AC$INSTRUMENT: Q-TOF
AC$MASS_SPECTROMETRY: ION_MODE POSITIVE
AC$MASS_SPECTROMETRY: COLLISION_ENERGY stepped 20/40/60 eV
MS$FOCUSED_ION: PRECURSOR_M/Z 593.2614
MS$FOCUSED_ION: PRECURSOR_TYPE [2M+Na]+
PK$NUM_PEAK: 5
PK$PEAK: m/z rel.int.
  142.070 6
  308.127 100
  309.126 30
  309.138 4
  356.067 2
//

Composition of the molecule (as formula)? C17H19NO3
